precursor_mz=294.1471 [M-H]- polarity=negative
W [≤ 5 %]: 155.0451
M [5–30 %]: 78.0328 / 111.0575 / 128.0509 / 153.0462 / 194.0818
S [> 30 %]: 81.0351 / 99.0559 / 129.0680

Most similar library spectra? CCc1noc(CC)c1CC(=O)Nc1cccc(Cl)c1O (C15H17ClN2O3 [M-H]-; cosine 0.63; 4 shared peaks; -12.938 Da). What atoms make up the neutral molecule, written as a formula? C14H21N3O4. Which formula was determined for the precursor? C14H20N3O4-. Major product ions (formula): 194.0818 C10H12NO3-; 129.0680 C5H9N2O2-; 111.0575 C5H7N2O-; 99.0559 C4H7N2O-; 81.0351 C5H5O-. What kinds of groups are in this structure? amide, morpholine. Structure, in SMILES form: CCc1noc(CC)c1CC(=O)N1CCOCC1C(N)=O. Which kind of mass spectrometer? Bruker timsTOF Pro 2. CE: 40 eV. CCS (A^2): 170.1.
